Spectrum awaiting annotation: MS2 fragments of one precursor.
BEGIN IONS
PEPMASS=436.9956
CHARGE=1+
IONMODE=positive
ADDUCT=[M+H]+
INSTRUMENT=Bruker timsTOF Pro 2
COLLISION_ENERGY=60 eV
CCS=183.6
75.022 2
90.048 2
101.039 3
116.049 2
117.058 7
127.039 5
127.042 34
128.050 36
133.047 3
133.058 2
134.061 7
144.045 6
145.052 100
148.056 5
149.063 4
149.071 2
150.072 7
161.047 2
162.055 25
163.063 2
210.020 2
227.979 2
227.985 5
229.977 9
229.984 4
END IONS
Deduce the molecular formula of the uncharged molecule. C18H14BrFN2O3S. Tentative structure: O=c1ccc2cc(S(=O)(=O)N3CCc4c(Br)ccc(F)c4C3)ccc2[nH]1.
